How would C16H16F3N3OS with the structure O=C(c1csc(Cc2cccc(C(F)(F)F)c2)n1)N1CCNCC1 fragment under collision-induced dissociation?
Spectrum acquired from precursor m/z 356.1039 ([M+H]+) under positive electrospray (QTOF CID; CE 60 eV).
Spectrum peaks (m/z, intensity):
270.0205=209 <C12H7F3NOS+>, 249.0299=262, 229.0227=60, 202.0065=999, 191.0151=52,
183.0091=51, 173.0297=49, 159.0426=399 <C8H6F3+>
CCS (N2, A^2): 171.5
